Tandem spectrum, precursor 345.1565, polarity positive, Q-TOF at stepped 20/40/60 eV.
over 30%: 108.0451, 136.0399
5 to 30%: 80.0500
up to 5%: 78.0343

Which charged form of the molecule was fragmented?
[M+H]+
Which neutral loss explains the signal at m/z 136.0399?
C10H15N3O2
What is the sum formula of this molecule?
C17H20N4O4
Index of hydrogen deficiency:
10
Structure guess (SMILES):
CC1CN(C(=O)Cn2ccccc2=O)CC(c2nc(C3CC3)no2)O1
